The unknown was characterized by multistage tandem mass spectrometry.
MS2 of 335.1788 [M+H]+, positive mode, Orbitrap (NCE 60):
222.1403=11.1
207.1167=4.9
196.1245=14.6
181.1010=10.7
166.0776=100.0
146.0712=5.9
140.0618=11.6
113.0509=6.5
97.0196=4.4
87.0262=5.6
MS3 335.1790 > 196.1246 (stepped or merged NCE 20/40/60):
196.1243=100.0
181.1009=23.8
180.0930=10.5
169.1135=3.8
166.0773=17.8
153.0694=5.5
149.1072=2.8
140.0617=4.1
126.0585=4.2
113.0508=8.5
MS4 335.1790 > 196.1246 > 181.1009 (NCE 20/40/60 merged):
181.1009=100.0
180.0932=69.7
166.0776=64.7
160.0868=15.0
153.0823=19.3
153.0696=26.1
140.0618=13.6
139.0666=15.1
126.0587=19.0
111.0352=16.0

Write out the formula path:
C16H21F2N6+ -(C6H6FN3)-> C10H15FN3+ -(CH3)-> C9H12FN3+
1. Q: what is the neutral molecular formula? C16H20F2N6
2. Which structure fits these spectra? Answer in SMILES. CC(C)(C)c1ncnc(N2CCN(c3ncncc3F)CC2)c1F
